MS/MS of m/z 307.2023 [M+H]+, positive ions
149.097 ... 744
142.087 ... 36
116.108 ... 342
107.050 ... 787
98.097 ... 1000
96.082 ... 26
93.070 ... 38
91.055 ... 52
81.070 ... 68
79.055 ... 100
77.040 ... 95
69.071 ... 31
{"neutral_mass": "306.1943", "formula": "C17H26N2O3", "precursor_ion": "C17H27N2O3+", "diagnostic_ions": "91.055 = benzyl/tropylium, 77.040 = phenyl", "smiles": "CCCOc1cccc(CNC(=O)N2CCC(C(C)O)C2)c1", "instrument": "Bruker timsTOF Pro 2", "collision_energy": "40 eV", "ccs": "180.5"}
